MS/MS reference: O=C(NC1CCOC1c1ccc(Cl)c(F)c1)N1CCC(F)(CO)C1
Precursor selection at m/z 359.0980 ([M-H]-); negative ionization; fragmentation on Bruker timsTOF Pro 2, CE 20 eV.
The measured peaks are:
Intense, above 30% of base peak: [159.002 [C7H5ClFO-]; 339.093 [C16H17ClFN2O3-]]
Moderate, 5-30%: [80.049 [C5H6N-]; 240.023 [C11H8ClFNO2-]; 258.033; 309.079; 359.098 [C16H18ClF2N2O3-]]
Faint, below 5%: [128.990]
CCS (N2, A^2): 178.9
